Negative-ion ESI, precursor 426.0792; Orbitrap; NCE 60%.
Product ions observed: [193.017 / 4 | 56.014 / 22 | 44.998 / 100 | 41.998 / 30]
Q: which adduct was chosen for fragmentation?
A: [M+HCOO]-
Q: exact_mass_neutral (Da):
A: 381.0804
Q: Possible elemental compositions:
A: C19H15F4NOS (-0.1 ppm), C16H14ClF2N5O2 (+1.5 ppm), C14H10F3N7O3 (+3.3 ppm), C12H12F5N7S (+3.9 ppm); 75 CHNOPSFCl formulas within 5 ppm
Q: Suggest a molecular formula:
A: C16H14ClF2N5O2
Q: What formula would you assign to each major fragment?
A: 56.014 C2H2NO-; 41.998 CNO-
Q: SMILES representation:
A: Cn1cc(C(=O)NCCc2nc(-c3ccc(Cl)cc3)no2)c(C(F)F)n1
